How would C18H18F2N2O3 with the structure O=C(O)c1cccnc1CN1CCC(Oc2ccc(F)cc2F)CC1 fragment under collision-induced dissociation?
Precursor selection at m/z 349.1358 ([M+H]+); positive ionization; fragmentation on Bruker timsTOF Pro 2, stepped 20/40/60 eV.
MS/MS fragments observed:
strong (>30%): 349.1364 [C18H19F2N2O3+]
medium (5-30%): 84.0809 [C5H10N+] 93.0574 [C6H7N+] 96.0809 [C6H10N+] 97.0884 [C6H11N+] 108.0447 [C6H6NO+] 136.0398 [C7H6NO2+] 163.0509 219.1131 [C12H15N2O2+] 226.1042 [C12H14F2NO+]
weak (<5%): 82.0653 [C5H8N+] 127.0358 [C7H5F2+]
CCS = 180.1
